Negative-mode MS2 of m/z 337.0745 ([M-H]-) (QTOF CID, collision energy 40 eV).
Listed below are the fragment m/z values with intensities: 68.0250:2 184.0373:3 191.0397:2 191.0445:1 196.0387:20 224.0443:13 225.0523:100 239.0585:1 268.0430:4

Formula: C15H13F3N4S
Smiles: FC(F)(F)c1cccc(C(NCc2ccsc2)c2nnc[nH]2)c1
